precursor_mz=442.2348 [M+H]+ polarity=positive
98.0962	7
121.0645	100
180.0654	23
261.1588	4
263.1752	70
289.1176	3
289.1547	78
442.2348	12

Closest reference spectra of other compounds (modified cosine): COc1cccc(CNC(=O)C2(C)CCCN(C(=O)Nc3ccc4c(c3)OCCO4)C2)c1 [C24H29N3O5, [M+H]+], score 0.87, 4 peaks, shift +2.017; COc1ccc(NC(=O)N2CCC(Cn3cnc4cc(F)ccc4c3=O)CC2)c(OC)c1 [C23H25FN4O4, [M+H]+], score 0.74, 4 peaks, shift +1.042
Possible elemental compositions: C21H32FN3O6 (0.0 ppm), C19H34F3N3O3S (+0.5 ppm), C24H31N3O5 (+2.6 ppm); 50 CHNOPSFCl formulas within 5 ppm
So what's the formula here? C24H31N3O5
Determine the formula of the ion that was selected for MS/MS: C24H32N3O5+
What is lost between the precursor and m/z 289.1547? C8H11NO2
Library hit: N1-(3,5-DIMETHOXYPHENYL)-N3-[(3-METHOXYPHENYL)METHYL]-3-METHYLPIPERIDINE-1,3-DICARBOXAMIDE
Identify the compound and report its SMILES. COc1cccc(CNC(=O)C2(C)CCCN(C(=O)Nc3cc(OC)cc(OC)c3)C2)c1
MS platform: Orbitrap ID-X
Which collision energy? NCE 20
